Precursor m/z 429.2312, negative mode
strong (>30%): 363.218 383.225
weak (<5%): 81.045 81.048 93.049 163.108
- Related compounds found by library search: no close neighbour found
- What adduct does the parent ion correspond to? [M+HCOO]-
- Which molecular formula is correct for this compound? C22H29FN4O
- Which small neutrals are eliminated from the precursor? CH2O2 (formic acid from the adduct) to 383.225
- Annotation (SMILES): Cn1nccc1CN1CC(F)CC1CNC(=O)C1CCC(c2ccccc2)C1
- Instrument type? Bruker timsTOF Pro 2
- Collision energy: stepped 20/40/60 eV
- Collision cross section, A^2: 209.8
